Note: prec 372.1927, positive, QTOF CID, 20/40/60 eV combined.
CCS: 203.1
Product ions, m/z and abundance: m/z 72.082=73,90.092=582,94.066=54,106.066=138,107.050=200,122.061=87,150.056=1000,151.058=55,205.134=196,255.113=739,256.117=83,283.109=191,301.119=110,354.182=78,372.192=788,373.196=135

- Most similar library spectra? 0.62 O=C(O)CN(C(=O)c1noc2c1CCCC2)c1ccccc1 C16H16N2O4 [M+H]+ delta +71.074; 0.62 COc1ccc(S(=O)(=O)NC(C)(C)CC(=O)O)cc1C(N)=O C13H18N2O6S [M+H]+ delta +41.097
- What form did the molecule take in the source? [M+H]+
- Assigned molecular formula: C20H25N3O4
- Which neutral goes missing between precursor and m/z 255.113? C5H11NO2
- Identify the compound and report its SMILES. CCC(CO)NC(=O)Cc1ccc(NC(=O)c2coc(C3CCC3)n2)cc1
- Name: 2-cyclobutyl-N-(4-{[(1-hydroxybutan-2-yl)carbamoyl]methyl}phenyl)-1,3-oxazole-4-carboxamide
